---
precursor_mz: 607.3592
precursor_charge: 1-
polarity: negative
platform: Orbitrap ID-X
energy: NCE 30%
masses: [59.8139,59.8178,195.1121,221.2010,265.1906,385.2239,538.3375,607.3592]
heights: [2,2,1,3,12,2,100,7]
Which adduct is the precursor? [M-H]-. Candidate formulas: C34H49FN6OS (-1.3 ppm), C29H58ClN4O3PS (+1.5 ppm), C35H55Cl2FN2O (-1.8 ppm), C30H52ClF3N4O3 (-2.5 ppm), C33H48N6O5 (-3.5 ppm); 141 CHNOPSFCl formulas within 5 ppm. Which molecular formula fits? C33H48N6O5. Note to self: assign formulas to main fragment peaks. 538.3375 C30H44N5O4-. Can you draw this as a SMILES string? c1ccc(CNC(=O)C(NC(=O)C(CC2CCCCC2)NC(=O)c2ccno2)C(C)CC)cc1C(=O)N1CCC(CN)CC1.
